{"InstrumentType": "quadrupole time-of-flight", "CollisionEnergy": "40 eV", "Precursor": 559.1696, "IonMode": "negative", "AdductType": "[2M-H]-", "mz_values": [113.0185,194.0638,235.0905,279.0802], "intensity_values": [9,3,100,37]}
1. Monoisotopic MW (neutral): 280.0882
2. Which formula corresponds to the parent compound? C13H16N2O3S
3. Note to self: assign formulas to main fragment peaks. 235.0905 C12H15N2OS-; 113.0185 C4H5N2S-
4. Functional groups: carboxylic acid, amide, thiazole
5. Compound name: 2-[({bicyclo[2.2.1]heptan-2-yl}formamido)methyl]-1,3-thiazole-4-carboxylic acid
6. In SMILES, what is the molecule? O=C(O)c1csc(CNC(=O)C2CC3CCC2C3)n1
